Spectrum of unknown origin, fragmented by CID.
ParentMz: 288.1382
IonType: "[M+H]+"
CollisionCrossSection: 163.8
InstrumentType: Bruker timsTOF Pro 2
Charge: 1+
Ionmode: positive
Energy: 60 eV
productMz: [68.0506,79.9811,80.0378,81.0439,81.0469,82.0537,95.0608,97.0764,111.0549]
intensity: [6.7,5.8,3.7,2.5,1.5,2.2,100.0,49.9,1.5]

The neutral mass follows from [M+H]+ as 288.1382 - 1.0073 = 287.1309 Da.
Mass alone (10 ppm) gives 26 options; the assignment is C12H21N3O3S, error +2.0 ppm, RDBE 4.
Interpretation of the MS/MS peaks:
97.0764 C5H9N2+, loss of C7H13NO3S
95.0608 C5H7N2+, loss of C7H15NO3S
80.0378 C4H4N2+, loss of C8H18NO3S
79.9811 H2NO2S+, loss of C12H20N2O
68.0506 C4H6N+, loss of C8H16N2O3S
Explained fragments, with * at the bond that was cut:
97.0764 *c1c(C)cnn1C
95.0608 *c1c(C)cnn1C
79.9811 *NS(*)(=O)=O
Answer: C12H21N3O3S, CCC1(NS(=O)(=O)c2c(C)cnn2C)CCOCC1
